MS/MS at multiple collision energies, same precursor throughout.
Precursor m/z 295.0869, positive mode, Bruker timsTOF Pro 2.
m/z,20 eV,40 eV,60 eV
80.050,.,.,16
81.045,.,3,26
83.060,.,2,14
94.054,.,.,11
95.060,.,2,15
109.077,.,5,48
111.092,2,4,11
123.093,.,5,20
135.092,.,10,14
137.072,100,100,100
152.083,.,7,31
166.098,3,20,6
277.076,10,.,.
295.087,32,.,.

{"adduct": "[M+H]+", "fragments": "277.076 C12H13N4O2S+; 166.098 C8H12N3O+; 152.083 C7H10N3O+; 137.072 C7H9N2O+; 111.092 C6H11N2+; 109.077 C6H9N2+; 95.060 C5H7N2+; 94.054 C5H6N2+", "formula": "C12H14N4O3S", "smiles": "N(Cc1nc(C(=O)O)cs1)C(=O)c1cc(CC)nn1C"}
